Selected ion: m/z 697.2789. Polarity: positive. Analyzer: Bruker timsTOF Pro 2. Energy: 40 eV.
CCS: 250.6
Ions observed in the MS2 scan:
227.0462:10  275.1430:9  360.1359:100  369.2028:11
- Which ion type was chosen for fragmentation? [2M+Na]+
- Neutral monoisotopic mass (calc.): 337.1460
- Deduce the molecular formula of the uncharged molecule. C16H23N3O3S
- Ion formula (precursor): C32H46N6NaO6S2+
- Write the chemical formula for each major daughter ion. 227.0462 C7H12N2NaO3S+
- Annotation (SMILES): CS(=O)(=O)N1CCC(CNC(=O)N2CCc3ccccc3C2)C1
